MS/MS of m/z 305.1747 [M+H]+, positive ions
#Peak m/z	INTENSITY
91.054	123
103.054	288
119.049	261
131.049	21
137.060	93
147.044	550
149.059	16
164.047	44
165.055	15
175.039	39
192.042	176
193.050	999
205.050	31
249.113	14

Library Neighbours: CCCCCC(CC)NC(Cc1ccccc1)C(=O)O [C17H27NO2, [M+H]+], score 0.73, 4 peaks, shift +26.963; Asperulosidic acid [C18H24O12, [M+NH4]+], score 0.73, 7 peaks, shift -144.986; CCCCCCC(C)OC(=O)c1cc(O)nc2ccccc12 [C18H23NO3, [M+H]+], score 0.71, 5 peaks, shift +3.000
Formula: C18H24O4
Fragments: 193.050 C10H9O4+; 192.042 C10H8O4+; 147.044 C9H7O2+
Groups: benzene ring
Smiles: c1(C)cc(=O)oc2c(OCCCC)c(OCCCC)ccc12
Instrument: Orbitrap ID-X
Collision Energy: NCE 60
